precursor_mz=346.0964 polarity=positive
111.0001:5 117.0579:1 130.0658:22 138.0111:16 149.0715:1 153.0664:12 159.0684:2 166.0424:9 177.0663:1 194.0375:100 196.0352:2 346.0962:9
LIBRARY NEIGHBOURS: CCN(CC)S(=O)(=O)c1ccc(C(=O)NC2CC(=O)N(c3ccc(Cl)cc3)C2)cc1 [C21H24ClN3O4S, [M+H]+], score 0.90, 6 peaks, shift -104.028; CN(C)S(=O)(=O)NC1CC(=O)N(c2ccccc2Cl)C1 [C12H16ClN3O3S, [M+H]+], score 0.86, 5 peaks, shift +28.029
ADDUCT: [M+H]+
FORMULA: C17H16ClN3O3
FRAGMENTS: 194.0375 C10H9ClNO+, 138.0111 C7H5ClN+, 130.0658 C9H8N+
SMILES: Cn1ccc(C(=O)NC2CC(=O)N(c3ccccc3Cl)C2)cc1=O
INSTRUMENT: Bruker timsTOF Pro 2
COLLISION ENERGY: stepped 20/40/60 eV
CCS: 184.2
